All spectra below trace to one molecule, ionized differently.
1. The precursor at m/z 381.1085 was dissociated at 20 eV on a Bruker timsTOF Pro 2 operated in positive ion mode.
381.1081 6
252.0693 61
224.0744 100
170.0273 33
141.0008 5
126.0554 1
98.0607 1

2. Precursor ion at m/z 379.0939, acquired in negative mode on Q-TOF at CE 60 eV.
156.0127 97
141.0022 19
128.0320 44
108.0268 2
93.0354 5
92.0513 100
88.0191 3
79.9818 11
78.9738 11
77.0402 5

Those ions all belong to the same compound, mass 380.1012 from 381.1085 as [M+H]+, 380.1012 from 379.0939 as [M-H]-.
Q: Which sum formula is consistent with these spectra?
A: C18H18F2N2O3S
Q: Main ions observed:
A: from the [M+H]+ precursor, 252.0693 C12H14NO3S+; 224.0744 C11H14NO2S+; 170.0273 C7H8NO2S+; 141.0008 C6H5O2S+
Q: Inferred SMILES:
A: c1(NC(=O)C2CCN(S(=O)(=O)c3ccccc3)CC2)ccc(F)c(F)c1
